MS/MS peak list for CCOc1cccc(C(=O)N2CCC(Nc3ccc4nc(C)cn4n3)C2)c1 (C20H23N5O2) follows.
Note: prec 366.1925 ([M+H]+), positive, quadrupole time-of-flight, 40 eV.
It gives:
MZ|Height|ion
96.045|5|C5H6NO+
121.029|18|C7H5O2+
121.065|13|C8H9O+
148.075|9|C9H10NO+
149.060|100|C9H9O2+
149.082|62|C7H9N4+
173.082|3|C9H9N4+
187.098|5|C10H11N4+
189.079|3|
190.087|5|C11H12NO2+
201.114|5|C11H13N4+
216.125|8|C11H14N5+
218.118|16|C13H16NO2+
338.163|3|C18H20N5O2+
366.193|29|C20H24N5O2+
CCS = 193.7
